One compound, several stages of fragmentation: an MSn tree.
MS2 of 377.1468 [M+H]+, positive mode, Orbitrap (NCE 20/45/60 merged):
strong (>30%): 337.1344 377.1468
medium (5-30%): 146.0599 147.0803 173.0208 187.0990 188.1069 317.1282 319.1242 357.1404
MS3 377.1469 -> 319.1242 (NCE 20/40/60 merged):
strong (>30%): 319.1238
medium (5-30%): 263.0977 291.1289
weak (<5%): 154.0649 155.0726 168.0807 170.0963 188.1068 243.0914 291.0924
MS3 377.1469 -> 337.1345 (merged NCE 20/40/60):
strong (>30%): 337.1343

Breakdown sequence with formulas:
C20H20F3N2O2+ -(F2H4O)-> C20H16FN2O+
C20H20F3N2O2+ -(F2H2)-> C20H18FN2O2+
- Neutral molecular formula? C20H19F3N2O2
- Structure, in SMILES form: Cc1cc(NC(=O)c2ccccc2C(F)(F)F)ccc1N1CCCCC1=O
